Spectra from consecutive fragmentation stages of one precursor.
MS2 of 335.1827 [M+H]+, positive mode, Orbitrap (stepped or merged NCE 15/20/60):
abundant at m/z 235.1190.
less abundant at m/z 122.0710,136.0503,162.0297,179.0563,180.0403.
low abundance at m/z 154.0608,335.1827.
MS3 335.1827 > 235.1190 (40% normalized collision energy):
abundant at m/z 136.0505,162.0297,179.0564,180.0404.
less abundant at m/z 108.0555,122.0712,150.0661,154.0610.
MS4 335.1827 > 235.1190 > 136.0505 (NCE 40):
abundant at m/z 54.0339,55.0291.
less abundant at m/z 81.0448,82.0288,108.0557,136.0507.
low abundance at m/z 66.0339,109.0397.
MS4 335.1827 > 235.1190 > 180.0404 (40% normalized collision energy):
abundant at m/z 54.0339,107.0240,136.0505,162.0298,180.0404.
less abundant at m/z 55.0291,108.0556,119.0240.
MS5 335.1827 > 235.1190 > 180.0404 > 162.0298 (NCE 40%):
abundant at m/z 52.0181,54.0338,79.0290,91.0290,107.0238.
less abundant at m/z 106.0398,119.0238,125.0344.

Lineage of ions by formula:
C15H23N6O3+ -(C4H8N2O)-> C11H15N4O2+
Assigned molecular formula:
C15H22N6O3
Putative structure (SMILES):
CCCCn1c(=O)[nH]c(=O)c2c1nc(CN1CCNC(=O)C1)n2C
